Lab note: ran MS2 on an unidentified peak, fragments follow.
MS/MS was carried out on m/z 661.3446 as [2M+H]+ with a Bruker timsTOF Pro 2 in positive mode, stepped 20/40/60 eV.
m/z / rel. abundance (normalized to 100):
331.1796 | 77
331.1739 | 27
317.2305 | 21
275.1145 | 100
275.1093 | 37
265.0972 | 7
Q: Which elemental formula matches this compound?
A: C17H22N4O3
Q: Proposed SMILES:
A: COc1ccc2c(c1)N(C(=O)c1ncn(C(C)(C)C)n1)CC(C)O2
